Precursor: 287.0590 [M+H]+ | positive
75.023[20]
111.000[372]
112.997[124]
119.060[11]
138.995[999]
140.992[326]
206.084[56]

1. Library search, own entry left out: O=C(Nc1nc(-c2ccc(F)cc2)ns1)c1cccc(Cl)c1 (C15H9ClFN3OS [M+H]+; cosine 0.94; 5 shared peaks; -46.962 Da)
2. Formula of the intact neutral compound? C15H11ClN2O2
3. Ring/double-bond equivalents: 11
4. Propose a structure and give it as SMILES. O=C1CN(C(=O)c2ccc(Cl)cc2)c2ccccc2N1
5. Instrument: Bruker timsTOF Pro 2
6. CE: 40 eV
7. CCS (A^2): 163.1
